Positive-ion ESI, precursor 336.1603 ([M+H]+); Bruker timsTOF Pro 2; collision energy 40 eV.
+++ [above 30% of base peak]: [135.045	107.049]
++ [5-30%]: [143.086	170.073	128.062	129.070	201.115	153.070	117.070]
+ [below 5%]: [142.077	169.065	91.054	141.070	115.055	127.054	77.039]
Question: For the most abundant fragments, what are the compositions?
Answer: 201.115 C13H15NO+; 170.073 C12H10O+; 153.070 C12H9+; 143.086 C11H11+; 135.045 C8H7O2+; 129.070 C10H9+; 128.062 C10H8+; 107.049 C7H7O+
Question: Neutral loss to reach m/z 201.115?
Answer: C8H7O2
Question: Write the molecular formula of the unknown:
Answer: C21H21NO3
Question: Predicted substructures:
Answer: carboxylic acid; amide; benzene ring
Question: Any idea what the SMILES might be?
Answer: C1C(C(=O)N(C)Cc2ccc(C(=O)O)cc2)C12CCc1ccccc12
